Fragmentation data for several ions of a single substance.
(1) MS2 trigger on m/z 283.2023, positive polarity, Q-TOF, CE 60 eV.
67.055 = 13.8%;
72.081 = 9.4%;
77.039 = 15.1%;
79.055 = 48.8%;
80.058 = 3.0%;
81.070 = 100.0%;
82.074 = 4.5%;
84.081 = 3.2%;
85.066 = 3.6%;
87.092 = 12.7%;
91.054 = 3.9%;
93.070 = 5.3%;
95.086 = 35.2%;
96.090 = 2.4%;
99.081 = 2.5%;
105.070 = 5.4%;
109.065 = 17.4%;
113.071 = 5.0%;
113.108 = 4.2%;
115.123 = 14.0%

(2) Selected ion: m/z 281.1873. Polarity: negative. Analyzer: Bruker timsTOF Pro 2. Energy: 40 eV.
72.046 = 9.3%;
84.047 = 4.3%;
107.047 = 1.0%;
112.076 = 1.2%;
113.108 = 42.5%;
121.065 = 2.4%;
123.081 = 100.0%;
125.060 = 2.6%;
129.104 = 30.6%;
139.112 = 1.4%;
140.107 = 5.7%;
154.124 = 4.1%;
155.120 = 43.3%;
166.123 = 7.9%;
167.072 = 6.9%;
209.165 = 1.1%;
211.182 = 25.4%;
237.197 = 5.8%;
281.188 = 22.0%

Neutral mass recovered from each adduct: 282.1950 from 283.2023 as [M+H]+, 282.1946 from 281.1873 as [M-H]-.
{"formula": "C15H26N2O3", "fragments": "from the [M+H]+ precursor, 109.065 C7H9O+; 95.086 C7H11+; 81.070 C6H9+; 79.055 C6H7+; 77.039 C6H5+", "smiles": "CN1CCCN(C(=O)CC2(CC(=O)O)CCCC2)CC1", "name": "2-{1-[2-(4-methyl-1,4-diazepan-1-yl)-2-oxoethyl]cyclopentyl}acetic acid"}
